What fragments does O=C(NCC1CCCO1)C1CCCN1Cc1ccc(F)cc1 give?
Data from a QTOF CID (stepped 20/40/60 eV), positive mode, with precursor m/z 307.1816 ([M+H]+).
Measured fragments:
| m/z | rel. int. |
|---|---|
| 109.045 | 100 |
| 178.103 | 55 |
| 307.182 | 25 |
| 83.030 | 5 |
